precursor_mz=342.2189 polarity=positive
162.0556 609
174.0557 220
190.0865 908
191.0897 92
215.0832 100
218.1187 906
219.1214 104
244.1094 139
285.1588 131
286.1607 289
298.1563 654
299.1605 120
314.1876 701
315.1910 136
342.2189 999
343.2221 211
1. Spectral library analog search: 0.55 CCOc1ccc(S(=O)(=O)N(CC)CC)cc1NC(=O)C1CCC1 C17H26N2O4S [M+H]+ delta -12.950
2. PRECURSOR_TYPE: [M+H]+
3. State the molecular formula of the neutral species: C20H27N3O2
4. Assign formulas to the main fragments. 314.1876 C18H24N3O2+, 298.1563 C17H20N3O2+, 285.1588 C17H21N2O2+, 218.1187 C13H16NO2+, 215.0832 C12H11N2O2+, 190.0865 C11H12NO2+
5. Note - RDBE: 9
6. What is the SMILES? CCOc1cc2nccc(N3CC4CN(C)CC4C3)c2cc1OCC
7. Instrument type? Bruker timsTOF Pro 2
8. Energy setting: 40 eV
9. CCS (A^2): 187.4
